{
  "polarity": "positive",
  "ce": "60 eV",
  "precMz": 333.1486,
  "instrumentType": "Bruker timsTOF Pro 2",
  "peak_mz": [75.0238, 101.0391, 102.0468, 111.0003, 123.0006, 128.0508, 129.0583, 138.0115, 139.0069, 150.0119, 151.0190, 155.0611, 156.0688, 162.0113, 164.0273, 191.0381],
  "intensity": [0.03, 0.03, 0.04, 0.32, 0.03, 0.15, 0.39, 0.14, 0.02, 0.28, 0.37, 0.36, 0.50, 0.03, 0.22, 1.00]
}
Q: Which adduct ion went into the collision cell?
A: [M+H]+
Q: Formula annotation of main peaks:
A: 191.0381 C10H8ClN2+, 156.0688 C10H8N2+, 155.0611 C10H7N2+, 128.0508 C9H6N+, 111.0003 C6H4Cl+
Q: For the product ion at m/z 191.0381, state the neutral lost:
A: C7H14N2O
Q: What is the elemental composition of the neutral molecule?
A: C17H21ClN4O
Q: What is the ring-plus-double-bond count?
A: 9
Q: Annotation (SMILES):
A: CCN1CCCN(Cc2ccn(-c3ccc(Cl)cc3)n2)CC1=O
